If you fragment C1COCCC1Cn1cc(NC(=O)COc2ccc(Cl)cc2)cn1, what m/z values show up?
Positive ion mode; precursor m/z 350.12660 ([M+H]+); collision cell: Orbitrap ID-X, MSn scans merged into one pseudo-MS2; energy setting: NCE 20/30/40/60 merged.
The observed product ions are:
s [30-100%]: 99.08020 [C6H11O+], 350.12645 [C17H21ClN3O3+]
m [5-30%]: 41.03855 [C3H5+], 43.01778 [C2H3O+], 69.06966 [C5H9+], 79.05393 [C6H7+], 81.06963 [C6H9+], 252.05338 [C11H11ClN3O2+]
